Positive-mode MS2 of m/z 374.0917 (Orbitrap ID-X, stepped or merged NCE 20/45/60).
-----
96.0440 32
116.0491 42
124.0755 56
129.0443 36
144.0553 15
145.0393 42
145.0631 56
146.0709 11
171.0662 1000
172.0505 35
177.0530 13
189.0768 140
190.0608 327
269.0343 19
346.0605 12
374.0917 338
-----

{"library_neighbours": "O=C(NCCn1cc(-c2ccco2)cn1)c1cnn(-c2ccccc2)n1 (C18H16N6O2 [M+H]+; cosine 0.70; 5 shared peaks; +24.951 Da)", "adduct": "[M+H]+", "formula": "C16H15N5O4S", "fragments": "189.0768 C9H9N4O+, 172.0505 C9H6N3O+, 171.0662 C9H7N4+, 145.0631 C8H7N3+, 124.0755 C7H10NO+", "rdbe": "12", "smiles": "CCOc1ncccc1S(=O)(=O)NC(=O)c1ccc(-n2cnnc2)cc1"}
